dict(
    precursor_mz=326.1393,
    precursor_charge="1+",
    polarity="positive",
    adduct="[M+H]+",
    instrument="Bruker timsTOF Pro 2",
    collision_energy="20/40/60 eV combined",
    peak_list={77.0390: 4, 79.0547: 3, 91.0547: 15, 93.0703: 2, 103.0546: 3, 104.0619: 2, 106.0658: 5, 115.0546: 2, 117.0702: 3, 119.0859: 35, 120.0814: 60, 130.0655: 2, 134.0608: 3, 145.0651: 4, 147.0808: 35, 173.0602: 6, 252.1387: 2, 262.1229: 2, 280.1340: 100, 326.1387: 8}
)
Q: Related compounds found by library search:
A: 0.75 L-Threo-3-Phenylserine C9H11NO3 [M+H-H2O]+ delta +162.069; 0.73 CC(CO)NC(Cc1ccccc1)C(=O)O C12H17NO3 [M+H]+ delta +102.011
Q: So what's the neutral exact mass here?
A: 325.1314
Q: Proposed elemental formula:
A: C19H19NO4
Q: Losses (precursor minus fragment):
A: CH2O2 (formic acid (or H2O + CO)) to 280.1340
Q: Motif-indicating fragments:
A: 91.0547 = benzyl/tropylium; 77.0390 = phenyl
Q: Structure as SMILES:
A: c1c(CC(=O)O)cccc1NC(=O)C1COc2cc(C)c(C)cc21
